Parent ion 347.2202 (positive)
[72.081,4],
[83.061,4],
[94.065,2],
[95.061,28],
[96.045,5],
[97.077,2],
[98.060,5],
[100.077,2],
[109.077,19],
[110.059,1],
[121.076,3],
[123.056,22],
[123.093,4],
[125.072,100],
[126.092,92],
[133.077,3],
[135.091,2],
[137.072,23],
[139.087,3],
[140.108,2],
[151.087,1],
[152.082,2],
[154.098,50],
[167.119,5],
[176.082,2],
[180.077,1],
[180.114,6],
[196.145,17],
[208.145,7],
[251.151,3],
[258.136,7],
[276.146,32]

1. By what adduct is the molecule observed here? [M+H]+
2. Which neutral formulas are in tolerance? C14H27FN6O3 (+0.2 ppm), C17H26N6O2 (+3.5 ppm), C14H30N6O2S (-6.3 ppm); 27 CHNOPSFCl formulas within 10 ppm
3. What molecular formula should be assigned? C17H26N6O2
4. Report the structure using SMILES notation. CCN1CCOC(CNC(=O)Cc2cc(C)[nH]n2)C1c1cncn1C
5. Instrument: Bruker timsTOF Pro 2
6. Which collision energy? 40 eV
7. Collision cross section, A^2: 176.8
